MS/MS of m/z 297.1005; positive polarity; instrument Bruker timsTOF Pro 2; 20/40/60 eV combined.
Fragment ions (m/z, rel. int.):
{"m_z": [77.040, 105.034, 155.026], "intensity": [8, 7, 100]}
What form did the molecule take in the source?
[M+H]+
Give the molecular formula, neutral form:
C14H17ClN2O3
Which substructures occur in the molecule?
amide, lactam, methoxy, benzene ring, aryl chloride
Suggested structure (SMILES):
COc1ccc(CNC(=O)C2CC(=O)N(C)C2)cc1Cl
